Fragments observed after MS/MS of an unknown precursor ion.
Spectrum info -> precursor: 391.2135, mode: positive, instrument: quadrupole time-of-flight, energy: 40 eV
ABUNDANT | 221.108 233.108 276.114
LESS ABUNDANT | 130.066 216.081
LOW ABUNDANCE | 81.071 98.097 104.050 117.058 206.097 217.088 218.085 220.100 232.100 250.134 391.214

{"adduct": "[M+H]+", "formula": "C23H26N4O2", "rdbe": "13", "smiles": "O=C(NCc1cn(-c2ccccc2)nc1-c1ccccc1)NC1CCC(O)CC1"}
